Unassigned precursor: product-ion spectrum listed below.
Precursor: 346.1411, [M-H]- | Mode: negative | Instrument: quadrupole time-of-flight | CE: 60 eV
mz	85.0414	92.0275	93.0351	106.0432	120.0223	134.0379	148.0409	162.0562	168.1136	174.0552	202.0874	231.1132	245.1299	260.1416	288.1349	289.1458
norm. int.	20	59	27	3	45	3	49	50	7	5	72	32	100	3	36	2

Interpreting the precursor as [M-H]- gives M = 346.1411 + 1.0073, i.e. 347.1484 Da.
Taking C17H21N3O5 from the 61 candidates at 10 ppm (+0.7 ppm error, RDBE 9).
Product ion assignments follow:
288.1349 C15H18N3O3-, loss of C2H2O2
245.1299 C14H17N2O2-, loss of C3H3NO3
231.1132 C13H15N2O2-, loss of C4H5NO3
202.0874 C12H12NO2-, loss of C5H8N2O3
168.1136 C8H14N3O-, loss of C9H6O4
162.0562 C9H8NO2-, loss of C8H12N2O3
148.0409 C8H6NO2-, loss of C9H14N2O3
93.0351 C6H5O-, loss of C11H15N3O4
85.0414 C3H5N2O-, loss of C14H15NO4
Substructures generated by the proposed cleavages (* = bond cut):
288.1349 *Oc1ccc(C(=O)N2CCCC(N3CCNC3=O)C2)cc1
202.0874 *Oc1ccc(C(=O)N2CCCC(*)C2)cc1
168.1136 *N1CCCC(N2CCNC2=O)C1
93.0351 *Oc1ccc(*)cc1
What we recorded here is 2-{4-[3-(2-oxoimidazolidin-1-yl)piperidine-1-carbonyl]phenoxy}acetic acid, with formula C17H21N3O5 and SMILES O=C(O)COc1ccc(C(=O)N2CCCC(N3CCNC3=O)C2)cc1.
